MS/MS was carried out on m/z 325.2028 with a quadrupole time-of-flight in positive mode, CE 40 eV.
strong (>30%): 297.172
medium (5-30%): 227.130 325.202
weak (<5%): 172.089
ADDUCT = [M+H]+
NEUTRAL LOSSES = C2H4 (ethylene) to 297.172
FORMULA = C19H24N4O
SMILES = CC1(C(=O)N2CCC(c3cc(-c4ccncc4)[nH]n3)CC2)CCC1
